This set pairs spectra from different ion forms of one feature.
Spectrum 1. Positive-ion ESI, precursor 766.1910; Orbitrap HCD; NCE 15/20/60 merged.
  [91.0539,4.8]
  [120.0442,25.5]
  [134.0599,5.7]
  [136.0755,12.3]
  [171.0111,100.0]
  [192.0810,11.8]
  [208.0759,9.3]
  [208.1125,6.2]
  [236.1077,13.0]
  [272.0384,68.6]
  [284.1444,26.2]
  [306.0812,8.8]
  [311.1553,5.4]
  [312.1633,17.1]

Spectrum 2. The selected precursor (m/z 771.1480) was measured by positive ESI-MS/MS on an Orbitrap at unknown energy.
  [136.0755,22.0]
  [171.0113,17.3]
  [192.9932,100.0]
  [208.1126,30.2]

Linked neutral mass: 748.1572 from 766.1910 as [M+NH4]+, 748.1588 from 771.1480 as [M+Na]+
Formula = C37H36N2O9S3
Fragments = from the [M+Na]+ precursor, 192.9932 C7H6NaO3S+, 171.0113 C7H7O3S+
Class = Benzenoids > Benzene and substituted derivatives > Phenylmethylamines
Name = Brillant blue
Smiles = CCN(Cc1cccc(S(=O)(=O)[O-])c1)c1ccc(C(=C2C=CC(=[N+](CC)Cc3cccc(S(=O)(=O)O)c3)C=C2)c2ccccc2S(=O)(=O)O)cc1
